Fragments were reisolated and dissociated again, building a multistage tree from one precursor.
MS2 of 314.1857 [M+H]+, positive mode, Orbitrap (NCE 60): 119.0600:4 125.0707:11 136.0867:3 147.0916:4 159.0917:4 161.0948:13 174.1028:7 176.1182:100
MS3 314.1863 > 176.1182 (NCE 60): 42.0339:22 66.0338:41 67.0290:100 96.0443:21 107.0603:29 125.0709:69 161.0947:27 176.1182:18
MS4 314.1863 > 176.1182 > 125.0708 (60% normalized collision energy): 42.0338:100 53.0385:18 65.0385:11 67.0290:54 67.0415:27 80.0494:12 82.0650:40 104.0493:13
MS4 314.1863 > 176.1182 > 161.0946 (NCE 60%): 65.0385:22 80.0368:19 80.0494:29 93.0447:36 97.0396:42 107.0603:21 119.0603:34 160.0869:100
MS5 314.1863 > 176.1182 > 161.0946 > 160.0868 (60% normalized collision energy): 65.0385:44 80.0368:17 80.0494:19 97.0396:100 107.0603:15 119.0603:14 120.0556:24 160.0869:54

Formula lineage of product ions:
C18H24N3O2+ -(C8H10O2)-> C10H14N3+ -(CH3)-> C9H11N3+ -(H)-> C9H10N3+
formula: C18H23N3O2
smiles: COc1ccc(C2CCCN2c2nc(C)cc(C)n2)c(OC)c1
